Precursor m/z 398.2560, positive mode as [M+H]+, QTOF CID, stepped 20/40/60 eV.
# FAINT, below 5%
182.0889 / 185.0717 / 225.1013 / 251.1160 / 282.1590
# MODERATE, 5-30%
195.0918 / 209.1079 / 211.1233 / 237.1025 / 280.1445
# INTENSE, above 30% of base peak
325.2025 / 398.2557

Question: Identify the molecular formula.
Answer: C22H31N5O2
Question: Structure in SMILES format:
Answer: CCNC(=O)c1cn(-c2ccccc2)nc1C1CCCN(C(C)C(=O)N(C)C)C1
Question: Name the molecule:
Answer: 3-{1-[1-(dimethylcarbamoyl)ethyl]piperidin-3-yl}-N-ethyl-1-phenyl-1H-pyrazole-4-carboxamide
